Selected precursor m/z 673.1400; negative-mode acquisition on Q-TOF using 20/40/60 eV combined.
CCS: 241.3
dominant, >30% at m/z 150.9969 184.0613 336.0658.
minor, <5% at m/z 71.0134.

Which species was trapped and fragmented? [2M-H]-. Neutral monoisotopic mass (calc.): 337.0732. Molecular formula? C14H15N3O5S. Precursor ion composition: C28H29N6O10S2-. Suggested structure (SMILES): n1(CCC(=O)N2CCOCC2C(=O)O)cnc2sccc2c1=O.
